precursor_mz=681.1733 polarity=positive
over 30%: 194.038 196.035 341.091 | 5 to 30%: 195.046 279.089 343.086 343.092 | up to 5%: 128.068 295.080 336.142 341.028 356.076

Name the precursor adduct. [2M+H]+
Provide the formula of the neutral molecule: C15H17ClN2O5
What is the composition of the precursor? C30H35Cl2N4O10+
double_bond_equivalents: 8
Present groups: carboxylic acid; amide; lactam; methoxy; benzene ring; aryl chloride
Structure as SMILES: COC(C)(C(=O)O)C(=O)NC1CC(=O)N(c2ccccc2Cl)C1
MS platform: Bruker timsTOF Pro 2
Which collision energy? 40 eV
CCS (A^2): 242.3
